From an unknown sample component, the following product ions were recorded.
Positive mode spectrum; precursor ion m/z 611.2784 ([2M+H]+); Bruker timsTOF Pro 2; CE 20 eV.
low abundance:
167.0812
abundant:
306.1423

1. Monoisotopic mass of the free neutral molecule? 305.1351
2. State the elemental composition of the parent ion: C26H37F6N6O4+
3. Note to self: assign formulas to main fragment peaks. 306.1423 C13H19F3N3O2+
4. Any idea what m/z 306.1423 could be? C13H19F3N3O2+
5. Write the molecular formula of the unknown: C13H18F3N3O2
6. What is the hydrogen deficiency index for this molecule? 5
7. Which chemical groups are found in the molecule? lactam; urea; piperazine; trifluoromethyl
8. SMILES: O=C(NC(C1CC1)C(F)(F)F)N1CCN2C(=O)CCC2C1
